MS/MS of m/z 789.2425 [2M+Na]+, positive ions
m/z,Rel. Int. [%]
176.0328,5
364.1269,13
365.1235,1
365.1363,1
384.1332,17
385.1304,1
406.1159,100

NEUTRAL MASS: 383.1257
FORMULA: C18H17F4N3O2
SMILES: C(F)(F)(F)c1cn(C)cc1C(=O)N(C)C1CCN(c2ccccc2F)C1=O
INSTRUMENT: Bruker timsTOF Pro 2
COLLISION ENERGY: 40 eV
CCS: 256.8
